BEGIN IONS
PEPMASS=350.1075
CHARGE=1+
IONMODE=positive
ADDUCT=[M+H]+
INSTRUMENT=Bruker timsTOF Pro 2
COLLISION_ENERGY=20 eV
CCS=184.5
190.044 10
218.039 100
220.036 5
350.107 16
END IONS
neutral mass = 349.0997
candidate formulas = C18H15N5OS (+1.4 ppm), C15H16FN5O2S (-1.9 ppm), C16H20N3O2PS (-3.3 ppm), C13H21FN3O3PS (-6.6 ppm), C18H12FN5O2 (+7.8 ppm); 84 CHNOPSFCl formulas within 10 ppm
formula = C18H15N5OS
smiles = Cc1ccc(-c2noc(CSc3nncn3-c3ccccc3)n2)cc1
